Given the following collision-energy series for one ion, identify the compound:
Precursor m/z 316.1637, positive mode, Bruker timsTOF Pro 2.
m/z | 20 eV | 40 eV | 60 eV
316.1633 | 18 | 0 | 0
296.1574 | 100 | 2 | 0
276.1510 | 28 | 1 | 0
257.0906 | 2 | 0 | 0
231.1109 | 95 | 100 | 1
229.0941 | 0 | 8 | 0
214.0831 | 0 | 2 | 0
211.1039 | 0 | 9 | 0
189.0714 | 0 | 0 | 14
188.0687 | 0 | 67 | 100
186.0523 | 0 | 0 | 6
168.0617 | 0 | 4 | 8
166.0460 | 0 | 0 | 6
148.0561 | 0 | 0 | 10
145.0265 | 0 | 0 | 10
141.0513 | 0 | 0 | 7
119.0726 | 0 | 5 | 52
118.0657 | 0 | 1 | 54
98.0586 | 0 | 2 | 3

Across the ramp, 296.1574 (C15H20F2N3O+) is the base peak at the low end and 188.0687 (C9H9F3N+) at the high end.
Q: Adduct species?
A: [M+H]+
Q: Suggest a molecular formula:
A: C15H20F3N3O
Q: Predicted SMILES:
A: CCC(N)C(=O)N1CCN(c2ccc(C(F)(F)F)cc2)CC1
